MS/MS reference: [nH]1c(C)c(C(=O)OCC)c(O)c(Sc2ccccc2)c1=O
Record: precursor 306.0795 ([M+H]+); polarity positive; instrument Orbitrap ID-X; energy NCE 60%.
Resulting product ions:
TALL (> 30 %): m/z 67.0174; 84.0439; 109.0102; 122.0231; 123.0310; 141.0416; 153.9952; 172.0059; 177.0000
MEDIUM (5–30 %): m/z 42.0336; 95.0361; 105.0330; 121.0102; 149.0051; 181.9903; 187.0208
